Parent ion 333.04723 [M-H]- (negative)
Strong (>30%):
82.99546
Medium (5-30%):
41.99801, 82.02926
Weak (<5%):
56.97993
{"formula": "C16H15ClN2O2S", "smiles": "O=C(NCC1CC(=O)N(c2ccc(Cl)cc2)C1)c1cccs1", "instrument": "Orbitrap ID-X", "collision_energy": "NCE 60"}
